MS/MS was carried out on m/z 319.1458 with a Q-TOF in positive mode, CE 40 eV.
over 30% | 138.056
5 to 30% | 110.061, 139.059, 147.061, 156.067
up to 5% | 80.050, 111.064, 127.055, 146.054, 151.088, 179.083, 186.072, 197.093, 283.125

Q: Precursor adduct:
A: [M+H]+
Q: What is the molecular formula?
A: C17H19FN2O3
Q: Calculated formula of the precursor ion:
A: C17H20FN2O3+
Q: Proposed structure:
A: c1cc(F)cc(C2CC(O)CN2C(=O)c2coc(CCC)n2)c1
